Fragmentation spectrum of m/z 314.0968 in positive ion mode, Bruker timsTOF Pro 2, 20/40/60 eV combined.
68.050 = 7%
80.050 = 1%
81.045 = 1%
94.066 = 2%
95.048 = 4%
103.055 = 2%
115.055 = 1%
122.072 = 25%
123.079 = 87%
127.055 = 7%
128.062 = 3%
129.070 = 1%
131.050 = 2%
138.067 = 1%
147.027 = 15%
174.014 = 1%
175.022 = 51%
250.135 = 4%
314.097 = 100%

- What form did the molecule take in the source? [M+H]+
- Molecular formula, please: C16H15N3O2S
- The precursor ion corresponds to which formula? C16H16N3O2S+
- Deduced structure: c1cc(S(=O)(=O)Cc2nc(C3CC3)n[nH]2)cc2ccccc12
- Exam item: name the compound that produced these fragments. 3-cyclopropyl-5-[(naphthalene-2-sulfonyl)methyl]-1H-1,2,4-triazole
